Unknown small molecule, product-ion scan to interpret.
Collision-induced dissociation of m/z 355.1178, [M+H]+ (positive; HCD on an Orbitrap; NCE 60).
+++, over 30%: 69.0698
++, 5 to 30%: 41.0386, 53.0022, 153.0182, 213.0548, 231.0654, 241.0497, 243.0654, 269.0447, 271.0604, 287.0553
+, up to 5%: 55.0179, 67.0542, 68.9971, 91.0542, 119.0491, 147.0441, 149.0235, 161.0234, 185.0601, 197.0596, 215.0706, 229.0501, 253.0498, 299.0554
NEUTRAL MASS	354.1103
FORMULA	C20H18O6
SMILES	CC(C)=CCc1cc(-c2coc3cc(O)cc(O)c3c2=O)cc(O)c1O
NAME	Glycyrrhisoflavone
